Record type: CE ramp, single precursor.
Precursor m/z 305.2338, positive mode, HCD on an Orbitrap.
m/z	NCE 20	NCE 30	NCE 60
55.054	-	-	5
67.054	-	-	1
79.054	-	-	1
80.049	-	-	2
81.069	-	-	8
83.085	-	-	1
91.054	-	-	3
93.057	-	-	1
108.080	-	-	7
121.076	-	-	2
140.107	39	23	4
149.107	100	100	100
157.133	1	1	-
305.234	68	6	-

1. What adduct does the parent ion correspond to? [M+H]+
2. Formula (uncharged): C17H28N4O
3. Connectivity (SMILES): Cc1nc(CNC(=O)C2CCN(C)C(C)C2)c2n1CCCC2
